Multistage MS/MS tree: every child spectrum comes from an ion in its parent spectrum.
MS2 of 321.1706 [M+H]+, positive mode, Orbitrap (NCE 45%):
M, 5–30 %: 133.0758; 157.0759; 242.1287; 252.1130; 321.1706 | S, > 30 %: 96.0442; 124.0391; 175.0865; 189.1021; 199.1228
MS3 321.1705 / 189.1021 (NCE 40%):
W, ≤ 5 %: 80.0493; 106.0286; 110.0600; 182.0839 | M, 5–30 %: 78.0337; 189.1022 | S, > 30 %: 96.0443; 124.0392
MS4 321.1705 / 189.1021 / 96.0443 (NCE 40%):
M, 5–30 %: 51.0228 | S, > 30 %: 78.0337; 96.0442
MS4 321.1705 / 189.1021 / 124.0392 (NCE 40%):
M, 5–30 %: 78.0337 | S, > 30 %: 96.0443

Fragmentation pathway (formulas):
C19H21N4O+, minus C8H8N2 gives C11H13N2O+, minus C6H7N gives C5H6NO+
Deduce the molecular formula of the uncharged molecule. C19H20N4O
Propose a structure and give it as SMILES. Cn1c(C2CCCCN2C(=O)c2ccccn2)nc2ccccc21
